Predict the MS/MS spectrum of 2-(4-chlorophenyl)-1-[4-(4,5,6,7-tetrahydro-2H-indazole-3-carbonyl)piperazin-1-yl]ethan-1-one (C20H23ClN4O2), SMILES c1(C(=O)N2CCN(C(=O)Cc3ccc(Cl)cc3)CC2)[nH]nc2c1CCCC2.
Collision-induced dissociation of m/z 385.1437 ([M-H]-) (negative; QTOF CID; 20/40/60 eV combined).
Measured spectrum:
strong (>30%): 233.141 [C12H17N4O-] 385.144 [C20H22ClN4O2-]
medium (5-30%): 121.077 [C7H9N2-] 125.016 [C7H6Cl-] 147.093 190.099 [C10H12N3O-]
weak (<5%): 150.995 [C8H4ClO-] 164.083 [C8H10N3O-]
Ion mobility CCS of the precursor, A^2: 202.4
